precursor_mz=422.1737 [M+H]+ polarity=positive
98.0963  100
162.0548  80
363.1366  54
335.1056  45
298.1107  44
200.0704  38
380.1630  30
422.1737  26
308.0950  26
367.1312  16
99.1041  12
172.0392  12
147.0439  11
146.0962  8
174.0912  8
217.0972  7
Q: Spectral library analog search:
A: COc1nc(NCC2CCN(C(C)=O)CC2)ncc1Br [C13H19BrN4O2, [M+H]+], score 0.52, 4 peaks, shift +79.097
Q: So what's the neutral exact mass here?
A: 421.1671
Q: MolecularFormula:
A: C20H27N3O5S
Q: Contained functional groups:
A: amide, methoxy, sulfonamide, benzene ring, piperidine
Q: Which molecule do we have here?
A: N-(3-ETHYL-4-{4-METHOXY-3-[(4-METHYLPIPERIDIN-1-YL)SULFONYL]PHENYL}-1,2-OXAZOL-5-YL)ACETAMIDE
Q: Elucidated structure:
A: CCc1noc(NC(C)=O)c1-c1ccc(OC)c(S(=O)(=O)N2CCC(C)CC2)c1
Q: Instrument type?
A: Orbitrap ID-X
Q: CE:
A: NCE 30
